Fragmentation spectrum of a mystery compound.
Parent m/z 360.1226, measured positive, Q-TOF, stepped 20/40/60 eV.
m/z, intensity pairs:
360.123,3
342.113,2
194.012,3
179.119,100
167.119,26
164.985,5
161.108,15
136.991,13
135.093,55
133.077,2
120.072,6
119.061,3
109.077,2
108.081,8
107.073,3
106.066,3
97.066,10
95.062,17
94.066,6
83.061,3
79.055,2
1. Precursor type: [M+H]+
2. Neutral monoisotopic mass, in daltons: 359.1149
3. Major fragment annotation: 179.119 C10H15N2O+; 167.119 C9H15N2O+; 161.108 C10H13N2+; 136.991 C6H2ClN2+; 135.093 C8H11N2+; 108.081 C7H10N+; 97.066 C6H9O+; 95.062 C5H7N2+
4. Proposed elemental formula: C17H18ClN5O2
5. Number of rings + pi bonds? 11
6. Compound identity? 3-chloro-5-cyano-N-{[(2R,3S)-2-(1-methyl-1H-pyrazol-4-yl)oxan-3-yl]methyl}pyridine-2-carboxamide
7. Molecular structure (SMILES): Cn1cc(C2OCCCC2CNC(=O)c2ncc(C#N)cc2Cl)cn1
